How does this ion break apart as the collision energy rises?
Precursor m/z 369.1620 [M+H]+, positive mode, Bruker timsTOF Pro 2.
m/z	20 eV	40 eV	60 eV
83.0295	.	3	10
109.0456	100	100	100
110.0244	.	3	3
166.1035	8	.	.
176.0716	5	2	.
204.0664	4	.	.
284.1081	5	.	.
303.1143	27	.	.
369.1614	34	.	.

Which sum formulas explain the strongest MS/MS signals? 303.1143 C16H16FN2O3+; 109.0456 C7H6F+. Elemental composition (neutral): C21H21FN2O3. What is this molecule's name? N-cyclopropyl-2-{3,5-dioxo-4-azatricyclo[5.2.1.0,2,6]dec-8-en-4-yl}-N-[(4-fluorophenyl)methyl]acetamide. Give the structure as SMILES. O=C1C2C3C=CC(C3)C2C(=O)N1CC(=O)N(Cc1ccc(F)cc1)C1CC1.
